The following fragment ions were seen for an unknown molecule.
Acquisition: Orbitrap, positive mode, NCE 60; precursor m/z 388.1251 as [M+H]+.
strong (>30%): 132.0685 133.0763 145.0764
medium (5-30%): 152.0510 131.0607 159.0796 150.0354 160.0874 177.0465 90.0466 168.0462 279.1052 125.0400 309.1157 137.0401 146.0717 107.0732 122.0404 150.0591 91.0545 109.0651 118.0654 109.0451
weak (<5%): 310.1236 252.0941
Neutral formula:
C18H18FN5O2S
Suggested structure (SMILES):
COc1cc(F)ccc1-c1ncnc(Nc2cccc(CS(C)(=N)=O)c2)n1
Compound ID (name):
Atuveciclib
